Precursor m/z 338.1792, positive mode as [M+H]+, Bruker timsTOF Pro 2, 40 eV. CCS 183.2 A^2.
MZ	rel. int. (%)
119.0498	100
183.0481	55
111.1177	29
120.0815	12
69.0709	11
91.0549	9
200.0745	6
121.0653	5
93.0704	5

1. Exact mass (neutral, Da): 337.1712
2. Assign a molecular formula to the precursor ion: C18H28NO3S+
3. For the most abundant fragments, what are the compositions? 200.0745 C9H14NO2S+; 183.0481 C9H11O2S+; 121.0653 C8H9O+; 120.0815 C8H10N+; 119.0498 C8H7O+; 111.1177 C8H15+; 91.0549 C7H7+; 69.0709 C5H9+
4. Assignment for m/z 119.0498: C8H7O+
5. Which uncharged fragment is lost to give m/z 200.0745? C9H14O
6. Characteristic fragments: 91.0549 = benzyl/tropylium
7. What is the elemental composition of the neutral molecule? C18H27NO3S
8. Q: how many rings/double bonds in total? 6
9. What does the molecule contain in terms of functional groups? amide; benzene ring
10. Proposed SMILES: CCC1CCC(C(=O)NCc2ccccc2CS(C)(=O)=O)CC1
